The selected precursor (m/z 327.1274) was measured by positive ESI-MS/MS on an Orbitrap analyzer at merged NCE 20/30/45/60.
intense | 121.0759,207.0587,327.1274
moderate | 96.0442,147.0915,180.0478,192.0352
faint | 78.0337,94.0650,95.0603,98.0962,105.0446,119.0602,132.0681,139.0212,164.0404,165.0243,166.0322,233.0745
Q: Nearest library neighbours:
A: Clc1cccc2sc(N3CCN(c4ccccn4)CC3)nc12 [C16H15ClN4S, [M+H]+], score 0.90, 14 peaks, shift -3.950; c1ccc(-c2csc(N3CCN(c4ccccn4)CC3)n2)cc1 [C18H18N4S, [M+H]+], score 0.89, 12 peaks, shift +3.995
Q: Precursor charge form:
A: [M+H]+
Q: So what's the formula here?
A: C17H18N4OS
Q: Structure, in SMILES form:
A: COc1ccc2sc(N3CCN(c4ccccn4)CC3)nc2c1
